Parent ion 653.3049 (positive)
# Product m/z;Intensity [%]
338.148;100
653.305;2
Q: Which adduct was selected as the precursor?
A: [2M+Na]+
Q: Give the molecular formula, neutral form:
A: C17H21N3O3
Q: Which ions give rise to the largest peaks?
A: 338.148 C17H21N3NaO3+
Q: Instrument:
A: Bruker timsTOF Pro 2
Q: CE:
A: 20 eV
Q: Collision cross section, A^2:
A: 240.6
